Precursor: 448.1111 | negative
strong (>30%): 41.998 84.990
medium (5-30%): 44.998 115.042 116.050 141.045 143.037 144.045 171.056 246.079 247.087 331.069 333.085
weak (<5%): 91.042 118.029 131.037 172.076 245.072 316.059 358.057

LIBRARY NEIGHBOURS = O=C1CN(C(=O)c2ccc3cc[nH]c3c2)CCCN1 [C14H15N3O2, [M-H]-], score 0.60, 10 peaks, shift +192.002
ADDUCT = [M+HCOO]-
CANDIDATE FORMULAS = C15H25ClF3N3S2 (-0.4 ppm), C15H25ClF2NO5P (+0.5 ppm), C15H19F2N5O4S (+0.8 ppm), C17H20ClF6NO (-2.1 ppm), C20H16F3N3O3 (-3.7 ppm); 81 CHNOPSFCl formulas within 5 ppm
FORMULA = C20H16F3N3O3
FRAGMENTS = 333.085 C17H12F3N2O2-; 331.069 C17H10F3N2O2-; 171.056 C10H7N2O-; 141.045 C9H5N2-; 116.050 C8H6N-; 115.042 C8H5N-; 84.990 CF3O-; 41.998 CNO-
SMILES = c12cc(C(=O)N3CCNC(=O)C3c3ccc(OC(F)(F)F)cc3)ccc1cc[nH]2
INSTRUMENT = Orbitrap ID-X
COLLISION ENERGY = NCE 60
